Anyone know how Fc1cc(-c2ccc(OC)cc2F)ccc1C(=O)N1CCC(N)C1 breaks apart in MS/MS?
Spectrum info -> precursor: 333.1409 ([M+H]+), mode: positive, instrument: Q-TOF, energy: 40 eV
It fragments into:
176.044	4
188.044	3
204.039	13
219.063	10
232.034	6
247.057	100
CCS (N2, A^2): 180.2
